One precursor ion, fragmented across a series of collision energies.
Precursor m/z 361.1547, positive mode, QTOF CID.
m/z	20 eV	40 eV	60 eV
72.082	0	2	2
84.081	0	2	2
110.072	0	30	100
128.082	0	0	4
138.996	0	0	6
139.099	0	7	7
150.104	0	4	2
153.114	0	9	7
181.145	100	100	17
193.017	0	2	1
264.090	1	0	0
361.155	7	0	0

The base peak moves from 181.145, C9H17N4+, at the lowest energy to 110.072, C5H8N3+, at the highest.
adduct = [M+H]+
formula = C17H21ClN6O
smiles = CCCN(Cc1n[nH]c(CC)n1)Cc1nnc(-c2ccccc2Cl)o1
